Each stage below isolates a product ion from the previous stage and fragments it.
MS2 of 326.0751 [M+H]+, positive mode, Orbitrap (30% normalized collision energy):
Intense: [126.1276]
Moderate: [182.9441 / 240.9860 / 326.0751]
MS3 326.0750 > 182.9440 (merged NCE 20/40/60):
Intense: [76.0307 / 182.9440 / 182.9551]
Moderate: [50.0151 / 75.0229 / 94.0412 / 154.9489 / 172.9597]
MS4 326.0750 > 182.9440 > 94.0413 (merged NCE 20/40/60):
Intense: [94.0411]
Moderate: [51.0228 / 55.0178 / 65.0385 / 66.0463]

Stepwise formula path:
C15H21BrNO2+ -(C8H17NO)-> C7H4BrO+
Molecular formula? C15H20BrNO2. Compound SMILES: c1ccc(Br)c(C(=O)OC(C)CN2CCCCC2)c1. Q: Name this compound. 1-(piperidin-1-yl)propan-2-yl 2-bromobenzoate.
